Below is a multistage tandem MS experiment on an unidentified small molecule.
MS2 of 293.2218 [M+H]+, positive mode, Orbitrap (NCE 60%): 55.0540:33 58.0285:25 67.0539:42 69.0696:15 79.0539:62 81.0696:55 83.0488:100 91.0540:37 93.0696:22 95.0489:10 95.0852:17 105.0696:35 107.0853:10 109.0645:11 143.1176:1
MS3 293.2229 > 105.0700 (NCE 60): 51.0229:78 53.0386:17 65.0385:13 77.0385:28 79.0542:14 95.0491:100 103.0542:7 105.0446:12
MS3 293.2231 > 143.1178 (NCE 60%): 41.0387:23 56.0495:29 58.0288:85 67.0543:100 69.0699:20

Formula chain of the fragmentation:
C17H29N2O2+ -(C9H20N2O2)-> C8H9+
C17H29N2O2+ -(C10H14O)-> C7H15N2O+
formula: C17H28N2O2
smiles: CNC(=O)C1CCCC1NC1C2CCOC2C12CCCC2
